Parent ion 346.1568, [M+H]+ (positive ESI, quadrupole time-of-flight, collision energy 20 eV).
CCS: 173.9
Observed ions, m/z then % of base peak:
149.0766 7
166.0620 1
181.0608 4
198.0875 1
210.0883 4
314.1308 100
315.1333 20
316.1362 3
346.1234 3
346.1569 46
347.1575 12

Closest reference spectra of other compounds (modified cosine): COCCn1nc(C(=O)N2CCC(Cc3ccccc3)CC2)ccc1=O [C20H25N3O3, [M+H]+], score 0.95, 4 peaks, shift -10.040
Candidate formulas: C19H24NO3P (+0.4 ppm), C13H23F4N3OS (-0.8 ppm), C12H28ClN3O4S (+1.8 ppm), C18H20FN3O3 (+1.9 ppm), C12H21FN7O2P (+4.9 ppm); 59 CHNOPSFCl formulas within 10 ppm
Composition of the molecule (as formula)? C18H20FN3O3
Fragment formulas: 314.1308 C17H17FN3O2+, 210.0883 C9H12N3O3+, 181.0608 C8H9N2O3+, 149.0766 C10H10F+
What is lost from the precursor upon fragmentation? CH4O (methanol) to 314.1308
RDB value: 10
Connectivity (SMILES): COCCn1nc(C(=O)N2CCCC2c2cccc(F)c2)ccc1=O
Compound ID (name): 6-[2-(3-fluorophenyl)pyrrolidine-1-carbonyl]-2-(2-methoxyethyl)-2,3-dihydropyridazin-3-one
